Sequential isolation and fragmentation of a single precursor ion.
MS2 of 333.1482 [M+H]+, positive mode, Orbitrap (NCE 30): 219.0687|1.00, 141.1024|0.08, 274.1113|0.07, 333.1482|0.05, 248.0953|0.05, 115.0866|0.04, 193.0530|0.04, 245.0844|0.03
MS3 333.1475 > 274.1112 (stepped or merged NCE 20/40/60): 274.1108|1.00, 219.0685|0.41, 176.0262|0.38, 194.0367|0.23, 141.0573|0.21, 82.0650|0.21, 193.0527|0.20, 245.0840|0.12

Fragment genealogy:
C17H22ClN4O+ -(C2H5NO)-> C15H17ClN3+
Question: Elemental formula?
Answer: C17H21ClN4O
Question: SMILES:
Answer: CNC(=O)CN1CCN(c2ccc3ccc(Cl)c(C)c3n2)CC1
